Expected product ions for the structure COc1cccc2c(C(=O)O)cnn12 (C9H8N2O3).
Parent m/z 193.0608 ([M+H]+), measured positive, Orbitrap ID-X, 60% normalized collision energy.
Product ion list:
++ [5–30 %]:
67.0413 90.0334 93.0205 94.0521 104.0364 [C6H4N2+] 106.0521 [C6H6N2+] 122.0470
+++ [> 30 %]:
79.0412 93.0443 94.0283 95.0361 121.0392 123.0310 132.0313 [C7H4N2O+] 134.0470 [C7H6N2O+] 150.0419 [C7H6N2O2+]
